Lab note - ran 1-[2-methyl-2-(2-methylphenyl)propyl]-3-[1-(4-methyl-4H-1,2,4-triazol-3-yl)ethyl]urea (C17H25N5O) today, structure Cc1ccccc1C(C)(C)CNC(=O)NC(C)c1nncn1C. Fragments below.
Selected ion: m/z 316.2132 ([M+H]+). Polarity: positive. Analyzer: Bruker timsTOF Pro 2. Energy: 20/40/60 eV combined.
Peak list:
84.0559 ... 100% C3H6N3+, 105.0707 ... 9%, 110.0720 ... 49% C5H8N3+, 127.0986 ... 68% C5H11N4+, 147.1171 ... 4% C11H15+, 153.0779 ... 56% C6H9N4O+, 164.1442 ... 5% C11H18N+, 316.2130 ... 8% C17H26N5O+
CCS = 170.4
